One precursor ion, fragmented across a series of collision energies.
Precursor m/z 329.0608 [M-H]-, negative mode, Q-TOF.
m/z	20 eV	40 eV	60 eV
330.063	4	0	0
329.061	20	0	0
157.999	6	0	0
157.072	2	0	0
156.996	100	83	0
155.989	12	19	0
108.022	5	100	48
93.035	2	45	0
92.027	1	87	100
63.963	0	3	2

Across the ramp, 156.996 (C6H5O3S-) is the base peak at the low end and 92.027 (C6H4O-) at the high end.
For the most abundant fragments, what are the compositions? 156.996 C6H5O3S-, 155.989 C6H4O3S-, 93.035 C6H5O-, 92.027 C6H4O-. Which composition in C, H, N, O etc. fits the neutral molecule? C16H14N2O4S. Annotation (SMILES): O=S(=O)(Cc1nnc(Cc2ccccc2)o1)c1ccc(O)cc1.
